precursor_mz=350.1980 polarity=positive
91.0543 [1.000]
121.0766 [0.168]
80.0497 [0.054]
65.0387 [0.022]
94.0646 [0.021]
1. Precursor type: [M+H]+
2. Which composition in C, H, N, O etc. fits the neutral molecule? C20H23N5O
3. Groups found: urea; benzene ring; pyridine; pyrazole
4. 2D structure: CC(NC(=O)N(C)Cc1ccncc1)c1cnn(Cc2ccccc2)c1
5. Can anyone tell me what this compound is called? 3-[1-(1-benzyl-1H-pyrazol-4-yl)ethyl]-1-methyl-1-[(pyridin-4-yl)methyl]urea
6. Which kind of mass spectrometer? Bruker timsTOF Pro 2
7. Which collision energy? 60 eV
8. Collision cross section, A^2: 174.7
